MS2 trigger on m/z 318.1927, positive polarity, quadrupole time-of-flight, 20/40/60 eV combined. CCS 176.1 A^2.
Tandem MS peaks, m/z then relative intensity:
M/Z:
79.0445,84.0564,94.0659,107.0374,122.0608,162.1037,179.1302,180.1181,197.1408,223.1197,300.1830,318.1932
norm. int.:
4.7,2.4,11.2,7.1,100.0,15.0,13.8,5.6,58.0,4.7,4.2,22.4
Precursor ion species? [M+H]+
Parent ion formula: C16H24N5O2+
Annotate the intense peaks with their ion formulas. 197.1408 C9H17N4O+, 162.1037 C9H12N3+, 122.0608 C7H8NO+
Formula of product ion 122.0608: C7H8NO+
Formula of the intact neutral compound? C16H23N5O2
Compute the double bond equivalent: 8
Compound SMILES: CCc1[nH]ccc1C(=O)NCC1CC(c2nncn2C)CC1O
